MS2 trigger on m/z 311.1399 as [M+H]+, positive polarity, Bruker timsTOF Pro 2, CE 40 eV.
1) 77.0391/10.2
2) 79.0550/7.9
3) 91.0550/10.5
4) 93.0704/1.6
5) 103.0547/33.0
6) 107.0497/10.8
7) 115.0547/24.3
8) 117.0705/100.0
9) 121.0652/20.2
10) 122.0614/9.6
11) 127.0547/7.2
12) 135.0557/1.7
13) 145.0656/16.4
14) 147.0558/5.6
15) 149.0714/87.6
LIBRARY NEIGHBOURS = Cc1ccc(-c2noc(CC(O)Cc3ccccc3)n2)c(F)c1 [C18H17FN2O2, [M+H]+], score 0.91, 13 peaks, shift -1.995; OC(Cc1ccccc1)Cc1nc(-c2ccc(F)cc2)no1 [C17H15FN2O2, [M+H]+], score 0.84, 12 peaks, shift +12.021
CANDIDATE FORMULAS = C18H18N2O3 (+2.8 ppm), C12H20F2N2O5 (-4.5 ppm), C10H23ClN6OS (-5.3 ppm), C15H19F5O (-9.6 ppm); 39 CHNOPSFCl formulas within 10 ppm
FORMULA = C18H18N2O3
SMILES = Cc1cc(-c2noc(CC(O)Cc3ccccc3)n2)ccc1O
